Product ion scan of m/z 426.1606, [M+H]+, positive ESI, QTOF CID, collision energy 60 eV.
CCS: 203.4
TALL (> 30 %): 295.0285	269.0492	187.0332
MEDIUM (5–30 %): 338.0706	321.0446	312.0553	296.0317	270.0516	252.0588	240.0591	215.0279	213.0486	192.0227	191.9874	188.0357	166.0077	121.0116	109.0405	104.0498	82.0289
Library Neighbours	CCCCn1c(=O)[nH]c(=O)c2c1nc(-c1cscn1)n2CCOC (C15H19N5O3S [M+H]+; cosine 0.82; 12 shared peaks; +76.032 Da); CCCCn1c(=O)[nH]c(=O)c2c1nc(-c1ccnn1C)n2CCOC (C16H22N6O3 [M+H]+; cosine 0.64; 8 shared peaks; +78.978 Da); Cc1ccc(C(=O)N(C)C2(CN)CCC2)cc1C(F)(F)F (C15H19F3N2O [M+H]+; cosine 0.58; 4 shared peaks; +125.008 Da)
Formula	C21H23N5O3S
Fragments	338.0706 C16H12N5O2S+; 321.0446 C16H9N4O2S+; 312.0553 C14H10N5O2S+; 295.0285 C14H7N4O2S+
Smiles	CCCCn1c(=O)[nH]c(=O)c2c1nc(-c1csc(-c3ccccc3)n1)n2CCOC
